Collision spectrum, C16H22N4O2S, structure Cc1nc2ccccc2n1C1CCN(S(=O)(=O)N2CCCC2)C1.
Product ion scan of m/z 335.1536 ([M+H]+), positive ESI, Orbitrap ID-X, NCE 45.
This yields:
{"mass_to_charge": [134.0270, 133.0761, 68.0494, 335.1534, 70.0651, 203.0849, 43.0543], "rel": [100, 31, 15, 13, 13, 9, 4]}
